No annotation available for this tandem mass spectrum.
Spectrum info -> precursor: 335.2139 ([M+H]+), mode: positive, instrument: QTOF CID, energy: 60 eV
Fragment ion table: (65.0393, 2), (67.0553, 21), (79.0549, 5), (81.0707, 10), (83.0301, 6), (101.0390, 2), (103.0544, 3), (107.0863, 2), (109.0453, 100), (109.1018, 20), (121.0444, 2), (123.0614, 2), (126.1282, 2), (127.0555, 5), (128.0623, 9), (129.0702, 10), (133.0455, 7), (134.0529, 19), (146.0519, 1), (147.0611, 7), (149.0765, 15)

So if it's [M+H]+, the molecule itself is 335.2139 - 1.0073 = 334.2066 Da.
formula_candidates=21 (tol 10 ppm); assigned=C19H27FN2O2; error=+2.9 ppm; rdbe=7
Identify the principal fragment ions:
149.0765 C10H10F+, loss of C9H18N2O2
134.0529 C9H7F+, loss of C10H21N2O2
109.1018 C8H13+, loss of C11H15FN2O2
109.0453 C7H6F+, loss of C12H22N2O2; fluorobenzyl
67.0553 C5H7+, loss of C14H21FN2O2
Fragment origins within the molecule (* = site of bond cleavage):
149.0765 *C1CC(c2ccccc2F)C1
134.0529 *CC(C*)c1ccccc1F
109.1018 *CCC1CCCCC1*
109.0453 *C(*)c1ccccc1F
Spectrum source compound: Fc1ccccc1C1CC(NC(=O)NCCC2CCCCC2O)C1, C19H27FN2O2.
